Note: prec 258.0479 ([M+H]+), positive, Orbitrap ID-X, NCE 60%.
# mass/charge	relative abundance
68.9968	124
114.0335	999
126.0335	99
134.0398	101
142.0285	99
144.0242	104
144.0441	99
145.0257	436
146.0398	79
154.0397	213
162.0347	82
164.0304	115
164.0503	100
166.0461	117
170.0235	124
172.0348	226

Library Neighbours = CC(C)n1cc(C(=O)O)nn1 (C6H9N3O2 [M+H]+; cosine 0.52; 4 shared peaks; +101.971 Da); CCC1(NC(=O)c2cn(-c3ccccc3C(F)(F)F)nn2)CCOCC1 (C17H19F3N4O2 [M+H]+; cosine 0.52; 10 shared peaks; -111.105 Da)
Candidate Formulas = C8H11N5OS2 (+0.5 ppm), C5H7ClF3N7 (+1.0 ppm), C10H6F3N3O2 (-2.3 ppm); 13 CHNOPSFCl formulas within 5 ppm
Formula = C10H6F3N3O2
Groups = carboxylic acid; benzene ring; trifluoromethyl
Smiles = O=C(O)c1cn(-c2ccccc2C(F)(F)F)nn1
